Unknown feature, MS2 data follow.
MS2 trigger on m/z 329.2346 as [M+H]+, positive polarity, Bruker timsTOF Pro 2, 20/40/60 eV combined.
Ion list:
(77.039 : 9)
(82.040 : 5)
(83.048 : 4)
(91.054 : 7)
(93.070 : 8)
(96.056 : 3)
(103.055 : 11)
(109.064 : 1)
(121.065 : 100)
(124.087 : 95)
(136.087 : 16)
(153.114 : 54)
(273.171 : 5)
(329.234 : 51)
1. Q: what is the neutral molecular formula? C19H28N4O
2. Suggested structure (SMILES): CC(NCc1nnc2n1CCCC2)c1ccc(OC(C)(C)C)cc1
3. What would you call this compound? {1-[4-(tert-butoxy)phenyl]ethyl}({5H,6H,7H,8H-[1,2,4]triazolo[4,3-a]pyridin-3-yl}methyl)amine
